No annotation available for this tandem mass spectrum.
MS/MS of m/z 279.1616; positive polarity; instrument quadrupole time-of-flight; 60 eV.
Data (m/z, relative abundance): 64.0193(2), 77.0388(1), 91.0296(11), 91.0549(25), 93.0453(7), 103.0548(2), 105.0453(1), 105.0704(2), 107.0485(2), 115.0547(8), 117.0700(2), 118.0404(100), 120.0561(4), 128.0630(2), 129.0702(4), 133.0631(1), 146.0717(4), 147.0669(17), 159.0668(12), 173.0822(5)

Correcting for [M+H]+, the parent compound comes out at 279.1616 - 1.0073 = 278.1543 Da.
Candidates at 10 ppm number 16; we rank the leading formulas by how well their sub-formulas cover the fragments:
C14H19FN4O +0.1 ppm, 99%
C17H18N4 +4.2 ppm, 98%
C14H22N4S -7.9 ppm, 98%
C7H16F2N10 +5.7 ppm, 35%
C16H23ClN2 -2.3 ppm, 30%
Result: C17H18N4 (+4.2 ppm, RDBE 11). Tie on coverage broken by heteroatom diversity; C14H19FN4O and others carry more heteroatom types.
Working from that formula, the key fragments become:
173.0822 C9H9N4+, loss of C8H10
159.0668 C8H7N4+, loss of C9H12
147.0669 C7H7N4+, loss of C10H12
146.0717 C8H8N3+, loss of C9H11N
129.0702 C10H9+, loss of C7H10N4
120.0561 C6H6N3+, loss of C11H13N
118.0404 C6H4N3+, loss of C11H15N
115.0547 C9H7+, loss of C8H12N4
91.0549 C7H7+, loss of C10H12N4
So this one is 3-ethyl-3-phenyl-1-{7H-pyrrolo[2,3-d]pyrimidin-4-yl}azetidine, C17H18N4, with SMILES CCC1(c2ccccc2)CN(c2ncnc3[nH]ccc23)C1.
